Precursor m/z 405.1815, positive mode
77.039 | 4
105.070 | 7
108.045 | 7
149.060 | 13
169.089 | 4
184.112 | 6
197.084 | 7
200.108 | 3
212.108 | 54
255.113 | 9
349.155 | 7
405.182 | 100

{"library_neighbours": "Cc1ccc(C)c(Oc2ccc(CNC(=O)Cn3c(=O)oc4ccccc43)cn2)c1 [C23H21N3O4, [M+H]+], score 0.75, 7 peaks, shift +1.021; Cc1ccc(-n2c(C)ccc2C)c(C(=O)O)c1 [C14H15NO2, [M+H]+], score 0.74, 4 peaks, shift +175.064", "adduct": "[M+H]+", "neutral_mass": "404.1736", "formula": "C24H24N2O4", "precursor_ion": "C24H25N2O4+", "fragments": "349.155 C21H21N2O3+; 255.113 C15H15N2O2+; 212.108 C14H14NO+; 197.084 C13H11NO+; 184.112 C13H14N+; 149.060 C9H9O2+; 108.045 C6H6NO+; 105.070 C8H9+", "diagnostic_ions": "77.039 = phenyl", "groups": "amide, benzene ring, pyridine", "smiles": "Cc1ccc(C)c(Oc2ccc(CNC(=O)Cc3ccc4c(c3)OCCO4)cn2)c1", "name": "2-(2,3-dihydro-1,4-benzodioxin-6-yl)-N-{[6-(2,5-dimethylphenoxy)pyridin-3-yl]methyl}acetamide", "instrument": "Bruker timsTOF Pro 2", "collision_energy": "20/40/60 eV combined", "ccs": "199.7"}
